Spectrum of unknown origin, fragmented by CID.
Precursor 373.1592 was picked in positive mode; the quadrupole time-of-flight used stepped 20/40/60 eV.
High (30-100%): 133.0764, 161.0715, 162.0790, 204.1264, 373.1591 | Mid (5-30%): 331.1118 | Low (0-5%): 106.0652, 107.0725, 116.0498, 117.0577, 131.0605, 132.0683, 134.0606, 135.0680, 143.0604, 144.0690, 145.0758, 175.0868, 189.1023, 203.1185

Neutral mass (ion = [M+H]+): 373.1592 - 1.0073 = 372.1519 Da.
Of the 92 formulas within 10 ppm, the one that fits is C20H24N2O3S (+3.1 ppm, RDBE 10).
Breaking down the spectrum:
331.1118 C17H19N2O3S+, loss of propene (C3H6)
204.1264 C12H16N2O+, loss of C8H9O2S
203.1185 C12H15N2O+, loss of C8H10O2S
162.0790 C9H10N2O+, loss of C11H15O2S
161.0715 C9H9N2O+, loss of C11H16O2S
144.0690 C9H8N2+, loss of C11H17O3S
133.0764 C8H9N2+, loss of C12H16O3S
107.0725 C7H9N+, loss of C13H16NO3S
Parts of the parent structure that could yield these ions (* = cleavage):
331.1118 *N1C(=O)CCc2cc(NS(=O)(=O)c3ccc(C)c(C)c3)ccc21
204.1264 *Nc1ccc2c(c1)CCC(=O)N2CCC
203.1185 *Nc1ccc2c(c1)CCC(=O)N2CCC
162.0790 *Nc1ccc2c(c1)CCC(=O)N2*
So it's CCCN1C(=O)CCc2cc(NS(=O)(=O)c3ccc(C)c(C)c3)ccc21, which fits C20H24N2O3S.
